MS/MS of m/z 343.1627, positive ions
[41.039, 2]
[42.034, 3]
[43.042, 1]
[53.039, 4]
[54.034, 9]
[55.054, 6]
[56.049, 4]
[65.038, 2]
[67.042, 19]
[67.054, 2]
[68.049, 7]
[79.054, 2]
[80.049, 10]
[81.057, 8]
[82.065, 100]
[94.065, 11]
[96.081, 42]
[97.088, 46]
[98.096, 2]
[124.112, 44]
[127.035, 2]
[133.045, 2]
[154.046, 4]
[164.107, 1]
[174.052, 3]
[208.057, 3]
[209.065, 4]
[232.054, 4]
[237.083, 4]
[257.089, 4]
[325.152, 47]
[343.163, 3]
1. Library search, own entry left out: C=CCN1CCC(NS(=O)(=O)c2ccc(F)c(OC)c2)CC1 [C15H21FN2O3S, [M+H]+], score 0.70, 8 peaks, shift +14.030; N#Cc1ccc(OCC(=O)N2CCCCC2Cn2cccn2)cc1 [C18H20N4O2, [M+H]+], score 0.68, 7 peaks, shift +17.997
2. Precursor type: [M+H]+
3. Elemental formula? C17H21F3N2O2
4. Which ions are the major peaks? 325.152 C17H20F3N2O+; 97.088 C6H11N+; 82.065 C5H8N+
5. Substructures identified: lactam; alcohol; tertiary amine; benzene ring; piperidine; trifluoromethyl
6. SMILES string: CC1(O)CCCN(C2CCN(c3ccccc3C(F)(F)F)C2=O)C1
7. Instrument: Orbitrap ID-X, MSn scans merged into one pseudo-MS2
8. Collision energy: merged NCE 20/30/40/60
